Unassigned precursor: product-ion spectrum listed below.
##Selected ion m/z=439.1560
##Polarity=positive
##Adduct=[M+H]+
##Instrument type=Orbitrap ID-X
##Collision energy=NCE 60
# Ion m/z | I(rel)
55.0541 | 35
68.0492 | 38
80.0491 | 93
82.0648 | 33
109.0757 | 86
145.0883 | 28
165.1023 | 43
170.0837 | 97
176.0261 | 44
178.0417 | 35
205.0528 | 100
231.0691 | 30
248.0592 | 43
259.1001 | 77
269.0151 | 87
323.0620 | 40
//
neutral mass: 438.1492
precursor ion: C20H28ClN4O3S+
fragments: 259.1001 C15H16ClN2+, 205.0528 C11H10ClN2+, 176.0261 C10H7ClN+, 109.0757 C6H9N2+, 80.0491 C5H6N+
formula: C20H27ClN4O3S
rdbe: 9
groups: sulfonamide, urea, benzene ring, piperidine, aryl chloride
smiles: CC1=C(c2ccc(Cl)cc2)S(=O)(=O)N=C1N1CCC(NC(=O)NC(C)(C)C)CC1
name: 1-{1-[5-(4-CHLOROPHENYL)-4-METHYL-1,1-DIOXIDO-3-ISOTHIAZOLYL]-4-PIPERIDINYL}-3-(2-METHYL-2-PROPANYL)UREA
